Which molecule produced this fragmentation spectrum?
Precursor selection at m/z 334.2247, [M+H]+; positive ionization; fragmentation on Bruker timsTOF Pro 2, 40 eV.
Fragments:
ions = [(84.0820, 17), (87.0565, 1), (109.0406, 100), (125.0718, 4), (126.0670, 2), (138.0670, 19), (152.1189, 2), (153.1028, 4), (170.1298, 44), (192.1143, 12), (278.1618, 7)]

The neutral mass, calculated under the [M+H]+ assumption, is 334.2247 - 1.0073 = 333.2174 Da.
Note: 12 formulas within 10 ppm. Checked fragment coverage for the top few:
C14H28FN5O3 -0.6 ppm, 100%
C15H32N3O3P -2.1 ppm, 91%
C17H27N5O2 +2.8 ppm, 100%
Tied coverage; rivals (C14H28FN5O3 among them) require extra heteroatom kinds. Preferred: C17H27N5O2, +2.8 ppm, RDBE 7.
The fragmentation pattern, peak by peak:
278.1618 C13H20N5O2+, loss of butene (C4H8)
192.1143 C10H14N3O+, loss of C7H14N2O
170.1298 C8H16N3O+, loss of C9H12N2O
138.0670 C6H8N3O+, loss of C11H20N2O
125.0718 C6H9N2O+, loss of C11H19N3O
109.0406 C5H5N2O+, loss of C12H23N3O
84.0820 C5H10N+, loss of C12H18N4O2; tetrahydropyridinium (piperidine type)
In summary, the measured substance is O=C1NCCN1C1CCN(C(=O)c2cc(C)n(C(C)(C)C)n2)CC1, of composition C17H27N5O2.
